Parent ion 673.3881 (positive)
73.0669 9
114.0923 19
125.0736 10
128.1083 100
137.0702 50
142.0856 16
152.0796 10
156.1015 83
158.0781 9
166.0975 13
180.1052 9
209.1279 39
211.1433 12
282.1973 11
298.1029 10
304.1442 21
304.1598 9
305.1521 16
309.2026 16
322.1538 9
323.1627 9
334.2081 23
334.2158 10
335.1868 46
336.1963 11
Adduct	[2M+H]+
Formula	C15H24N6O3
Precursor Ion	C30H49N12O6+
Groups	amide, lactam, tertiary amine, piperazine, morpholine
Smiles	CC1(C)CN(C(=O)Cn2cc(CN3CCNC(=O)C3)nn2)CCO1
Instrument	Bruker timsTOF Pro 2
Collision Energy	60 eV
Ccs	252.0
